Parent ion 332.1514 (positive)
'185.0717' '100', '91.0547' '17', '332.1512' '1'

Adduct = [M+H]+
Formula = C19H17N5O
Fragments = 185.0717 C11H9N2O+, 91.0547 C7H7+
Diagnostic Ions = 91.0547 = benzyl/tropylium
Smiles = CNc1ccc(C#N)cc1NC(=O)c1cnn(Cc2ccccc2)c1
Instrument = Bruker timsTOF Pro 2
Collision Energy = 20 eV
Ccs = 191.1
